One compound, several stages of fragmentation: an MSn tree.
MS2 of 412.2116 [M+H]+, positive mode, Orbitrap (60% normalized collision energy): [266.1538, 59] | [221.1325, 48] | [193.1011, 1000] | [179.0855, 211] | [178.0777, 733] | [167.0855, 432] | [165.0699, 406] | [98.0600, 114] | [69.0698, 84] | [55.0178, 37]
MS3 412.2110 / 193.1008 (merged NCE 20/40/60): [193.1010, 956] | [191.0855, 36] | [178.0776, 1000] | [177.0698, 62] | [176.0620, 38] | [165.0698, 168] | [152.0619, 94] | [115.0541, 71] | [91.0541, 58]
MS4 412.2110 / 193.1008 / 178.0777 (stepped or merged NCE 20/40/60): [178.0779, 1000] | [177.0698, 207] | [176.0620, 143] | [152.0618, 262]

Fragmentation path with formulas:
C24H30NO5+, minus C9H17NO5 gives C15H13+, minus CH3 gives C14H10+
1. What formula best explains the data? C24H29NO5
2. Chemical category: Benzene and substituted derivatives / Biphenyls and derivatives
3. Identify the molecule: Sacubitril
4. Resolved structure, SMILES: CCOC(=O)C(C)CC(Cc1ccc(-c2ccccc2)cc1)NC(=O)CCC(=O)O
